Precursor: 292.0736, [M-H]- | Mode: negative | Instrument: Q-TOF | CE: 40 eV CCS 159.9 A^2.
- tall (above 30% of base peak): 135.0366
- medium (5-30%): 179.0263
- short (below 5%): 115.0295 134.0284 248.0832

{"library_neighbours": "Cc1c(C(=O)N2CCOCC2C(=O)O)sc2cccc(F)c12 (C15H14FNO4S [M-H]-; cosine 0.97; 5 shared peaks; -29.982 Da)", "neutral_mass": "293.0812", "formula": "C13H12FN3O4", "fragments": "135.0366 C7H4FN2-, 134.0284 C7H3FN2-", "smiles": "O=C(O)C1COCCN1C(=O)c1cc(F)cc2[nH]cnc12", "name": "4-(6-fluoro-1H-1,3-benzodiazole-4-carbonyl)morpholine-3-carboxylic acid"}
